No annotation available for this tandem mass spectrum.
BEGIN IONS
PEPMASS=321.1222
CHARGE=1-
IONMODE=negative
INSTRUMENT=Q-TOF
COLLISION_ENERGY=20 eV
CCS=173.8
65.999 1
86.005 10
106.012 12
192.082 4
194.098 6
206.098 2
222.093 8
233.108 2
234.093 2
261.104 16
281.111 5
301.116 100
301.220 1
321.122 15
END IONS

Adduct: [M-H]-
Formula: C17H17F3N2O
Smiles: O=C(CNc1ccccc1Cc1ccccc1)NCC(F)(F)F
